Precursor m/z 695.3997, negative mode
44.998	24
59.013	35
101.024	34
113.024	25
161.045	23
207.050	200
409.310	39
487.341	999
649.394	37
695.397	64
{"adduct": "[M+HCOO]-", "formula": "C36H58O10", "fragments": "649.394 C36H57O10-, 487.341 C30H47O5-, 409.310 C28H41O2-, 207.050 C7H11O7-, 59.013 C2H3O2-", "neutral_losses": "CH2O2 (formic acid from the adduct) to 649.394", "diagnostic_ions": "113.024 = hexuronic-acid or hexose ring fragment; 59.013 = acetate or sugar cross-ring ion", "class": "Prenol lipids / Terpene glycosides", "np_class": "Terpenoids / Triterpenoids", "name": "Arjunglucoside II", "smiles": "CC1(C)CCC2(C(=O)OC3OC(CO)C(O)C(O)C3O)CCC3(C)C(=CCC4C5(C)CC(O)C(O)C(C)(CO)C5CCC43C)C2C1", "reported_from": "Combretum quadrangulare, Terminalia engleri, Terminalia chebula, among others", "instrument": "Orbitrap ID-X", "collision_energy": "merged NCE 20/30/60"}
